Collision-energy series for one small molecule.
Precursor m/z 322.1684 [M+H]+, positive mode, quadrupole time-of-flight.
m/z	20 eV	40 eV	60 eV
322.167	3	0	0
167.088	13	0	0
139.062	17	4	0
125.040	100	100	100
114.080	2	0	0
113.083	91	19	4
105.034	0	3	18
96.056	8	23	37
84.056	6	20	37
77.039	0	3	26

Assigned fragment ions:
167.088 C10H12FO+; 139.062 C5H7N4O+; 125.040 C7H6FO+; 113.083 C4H9N4+; 96.056 C4H6N3+; 84.056 C3H6N3+; 77.039 C6H5+
What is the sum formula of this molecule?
C15H20FN5O2
Output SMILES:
O=C(NCc1ccc(OC(C)C)c(F)c1)NCc1ncnn1C
